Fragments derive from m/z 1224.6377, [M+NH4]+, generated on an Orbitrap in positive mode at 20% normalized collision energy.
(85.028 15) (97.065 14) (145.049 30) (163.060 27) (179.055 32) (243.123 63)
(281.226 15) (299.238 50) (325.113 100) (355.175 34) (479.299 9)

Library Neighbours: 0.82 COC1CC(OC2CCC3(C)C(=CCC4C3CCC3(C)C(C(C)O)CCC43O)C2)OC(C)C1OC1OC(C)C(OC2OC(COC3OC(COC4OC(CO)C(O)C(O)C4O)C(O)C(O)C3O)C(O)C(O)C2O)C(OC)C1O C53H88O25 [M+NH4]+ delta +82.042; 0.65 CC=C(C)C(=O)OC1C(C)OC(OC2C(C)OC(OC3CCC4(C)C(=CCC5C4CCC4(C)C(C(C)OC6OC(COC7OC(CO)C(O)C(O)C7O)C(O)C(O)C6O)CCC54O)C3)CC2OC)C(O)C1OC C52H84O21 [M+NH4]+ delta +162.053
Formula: C58H94O26
Precursor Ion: C58H98NO26+
Rdbe: 12
Class: Steroids and steroid derivatives / Steroidal glycosides
Np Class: Terpenoids; Steroids; Pregnane steroids
Name: Hoodigoside L
Smiles: CC=C(C)C(=O)OC1C(C)OC(OC2C(C)OC(OC3CCC4(C)C(=CCC5C4CCC4(C)C(C(C)OC6OC(COC7OC(COC8OC(CO)C(O)C(O)C8O)C(O)C(O)C7O)C(O)C(O)C6O)CCC54O)C3)CC2OC)C(O)C1OC
Reported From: Hoodia gordonii, Hoodia ruschii, Hoodia macrantha
